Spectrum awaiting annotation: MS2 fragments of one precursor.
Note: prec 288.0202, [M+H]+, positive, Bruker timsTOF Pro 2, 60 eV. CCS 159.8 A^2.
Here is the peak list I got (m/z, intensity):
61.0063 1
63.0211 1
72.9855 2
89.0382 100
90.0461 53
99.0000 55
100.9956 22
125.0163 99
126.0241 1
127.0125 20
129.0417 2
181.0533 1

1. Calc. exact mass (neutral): 287.0131
2. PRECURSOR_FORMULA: C10H11ClN3O3S+
3. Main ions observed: 90.0461 C7H6+, 89.0382 C7H5+
4. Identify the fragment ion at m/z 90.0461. C7H6+
5. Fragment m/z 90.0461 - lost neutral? C3H5ClN3O3S
6. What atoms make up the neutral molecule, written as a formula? C10H10ClN3O3S
7. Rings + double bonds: 7
8. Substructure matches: aniline nitrogen, sulfonamide, benzene ring, aryl chloride
9. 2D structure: Cc1ccc(S(=O)(=O)Nc2nonc2C)cc1Cl
